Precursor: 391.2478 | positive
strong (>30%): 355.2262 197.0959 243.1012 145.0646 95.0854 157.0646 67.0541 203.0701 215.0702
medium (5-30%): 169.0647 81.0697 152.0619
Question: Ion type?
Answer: [M+H]+
Question: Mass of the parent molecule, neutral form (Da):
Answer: 390.2406
Question: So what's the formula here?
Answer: C23H34O5
Question: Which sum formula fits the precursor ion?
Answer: C23H35O5+
Question: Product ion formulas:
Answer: 355.2262 C23H31O3+, 243.1012 C15H15O3+, 203.0701 C12H11O3+, 197.0959 C14H13O+, 157.0646 C11H9O+, 145.0646 C10H9O+, 95.0854 C7H11+, 67.0541 C5H7+
Question: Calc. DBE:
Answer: 7
Question: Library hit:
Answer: Treprostinil
Question: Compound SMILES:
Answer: C(=O)(O)COc1cccc2c1CC1CC(O)C(CCC(O)CCCCC)C1C2
Question: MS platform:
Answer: Orbitrap ID-X, MSn scans merged into one pseudo-MS2
Question: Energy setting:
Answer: stepped or merged NCE 15/20/40/60
